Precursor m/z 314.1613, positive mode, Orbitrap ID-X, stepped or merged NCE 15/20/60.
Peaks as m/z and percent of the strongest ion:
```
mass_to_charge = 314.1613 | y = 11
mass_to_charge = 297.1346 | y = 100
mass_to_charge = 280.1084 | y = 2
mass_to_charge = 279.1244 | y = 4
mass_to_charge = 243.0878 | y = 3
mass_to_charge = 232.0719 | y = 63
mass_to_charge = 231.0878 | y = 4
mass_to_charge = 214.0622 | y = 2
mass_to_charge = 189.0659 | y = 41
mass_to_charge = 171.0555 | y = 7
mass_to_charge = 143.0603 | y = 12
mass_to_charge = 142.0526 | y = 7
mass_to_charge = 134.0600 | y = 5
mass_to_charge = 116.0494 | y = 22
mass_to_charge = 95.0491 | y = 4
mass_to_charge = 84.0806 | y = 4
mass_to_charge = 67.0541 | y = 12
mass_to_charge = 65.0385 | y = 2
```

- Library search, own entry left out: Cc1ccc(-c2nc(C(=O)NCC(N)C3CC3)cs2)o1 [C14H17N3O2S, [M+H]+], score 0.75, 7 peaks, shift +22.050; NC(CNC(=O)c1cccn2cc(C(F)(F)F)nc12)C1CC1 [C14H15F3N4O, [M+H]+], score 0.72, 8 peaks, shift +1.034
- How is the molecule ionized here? [M+H]+
- Determine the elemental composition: C16H19N5O2
- Structure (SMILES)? NC(=O)c1cc(C(=O)NCC(N)C2CC2)nn1-c1ccccc1
